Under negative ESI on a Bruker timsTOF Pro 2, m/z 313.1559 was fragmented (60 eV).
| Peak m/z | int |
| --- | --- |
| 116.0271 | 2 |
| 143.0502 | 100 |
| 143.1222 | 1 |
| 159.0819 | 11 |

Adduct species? [M-H]-
Enter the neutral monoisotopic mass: 314.1630
What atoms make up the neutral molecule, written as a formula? C18H22N2O3
Formula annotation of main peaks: 159.0819 C11H11O-, 143.0502 C10H7O-
Can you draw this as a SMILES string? CC(C)c1ccc2occ(C(=O)NC3CCC(=O)N(C)C3)c2c1
